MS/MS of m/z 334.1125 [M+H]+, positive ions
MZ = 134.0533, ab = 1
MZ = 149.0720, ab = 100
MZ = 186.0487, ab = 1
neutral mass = 333.1044
candidate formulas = C17H17ClFN3O (+2.4 ppm), C16H22Cl2FNO (-3.1 ppm), C10H19N7O2S2 (+3.2 ppm), C14H15N5O5 (-6.3 ppm), C12H19F4NO3S (+9.1 ppm); 66 CHNOPSFCl formulas within 10 ppm
formula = C17H17ClFN3O
smiles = O=C(NC1CC1c1c(F)cccc1Cl)c1[nH]nc2c1CCCC2
instrument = Bruker timsTOF Pro 2
collision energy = 40 eV
ccs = 177.4
